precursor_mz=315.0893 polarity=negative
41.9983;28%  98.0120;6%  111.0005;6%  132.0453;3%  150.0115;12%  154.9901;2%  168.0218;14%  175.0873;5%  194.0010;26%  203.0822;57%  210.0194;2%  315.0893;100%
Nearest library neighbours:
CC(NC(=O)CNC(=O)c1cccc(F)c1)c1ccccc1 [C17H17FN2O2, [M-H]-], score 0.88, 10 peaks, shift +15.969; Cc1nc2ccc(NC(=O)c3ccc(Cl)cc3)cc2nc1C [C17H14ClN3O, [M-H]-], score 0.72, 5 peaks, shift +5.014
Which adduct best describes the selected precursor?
[M-H]-
Formula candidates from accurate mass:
C11H12N10S (-0.4 ppm), C12H22F2O3S2 (-4.0 ppm), C17H17ClN2O2 (-4.0 ppm); 33 CHNOPSFCl formulas within 5 ppm
Give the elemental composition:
C17H17ClN2O2
Write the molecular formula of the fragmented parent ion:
C17H16ClN2O2-
List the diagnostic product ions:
41.9983 = cyanate
Q: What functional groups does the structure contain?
amide, benzene ring, aryl chloride
What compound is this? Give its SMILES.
CC(NC(=O)CNC(=O)c1cccc(Cl)c1)c1ccccc1
Instrument:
Orbitrap ID-X, MSn scans merged into one pseudo-MS2
Which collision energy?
stepped or merged NCE 20/30/40/60
